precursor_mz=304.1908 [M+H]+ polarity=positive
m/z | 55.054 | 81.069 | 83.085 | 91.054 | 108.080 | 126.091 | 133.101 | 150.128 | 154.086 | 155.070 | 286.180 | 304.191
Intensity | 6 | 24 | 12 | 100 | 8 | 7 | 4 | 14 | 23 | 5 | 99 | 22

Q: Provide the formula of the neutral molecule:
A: C18H25NO3
Q: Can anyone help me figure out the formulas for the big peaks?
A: 286.180 C18H24NO2+; 154.086 C8H12NO2+; 150.128 C10H16N+; 91.054 C7H7+; 81.069 C6H9+
Q: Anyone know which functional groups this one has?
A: carboxylic acid, amide, benzene ring
Q: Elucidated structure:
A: CC(CCc1ccccc1)NC(=O)C1CCCCC1C(=O)O
Q: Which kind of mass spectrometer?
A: Orbitrap ID-X
Q: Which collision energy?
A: merged NCE 15/20/60
